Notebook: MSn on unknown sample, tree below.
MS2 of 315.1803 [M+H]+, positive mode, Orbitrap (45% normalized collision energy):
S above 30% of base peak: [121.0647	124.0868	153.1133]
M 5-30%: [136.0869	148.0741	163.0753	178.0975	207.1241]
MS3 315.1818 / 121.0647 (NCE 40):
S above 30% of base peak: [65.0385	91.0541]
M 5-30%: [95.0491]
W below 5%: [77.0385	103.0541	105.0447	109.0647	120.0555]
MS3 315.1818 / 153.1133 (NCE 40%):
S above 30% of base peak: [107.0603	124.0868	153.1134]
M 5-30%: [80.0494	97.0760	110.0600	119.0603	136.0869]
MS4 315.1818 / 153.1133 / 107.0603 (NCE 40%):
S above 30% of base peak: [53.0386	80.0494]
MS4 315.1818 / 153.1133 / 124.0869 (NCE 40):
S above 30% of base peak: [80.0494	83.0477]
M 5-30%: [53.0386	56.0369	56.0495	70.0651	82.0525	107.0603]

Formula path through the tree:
C17H23N4O2+, minus C9H14N4O gives C8H9O+
C17H23N4O2+, minus C10H10O2 gives C7H13N4+, minus CH6N2 gives C6H7N2+
C17H23N4O2+, minus C10H10O2 gives C7H13N4+, minus CH3N gives C6H10N3+
{"formula": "C17H22N4O2", "smiles": "Cc1cccc(OCCC(=O)Nc2cn[nH]c2C2CCNC2)c1"}
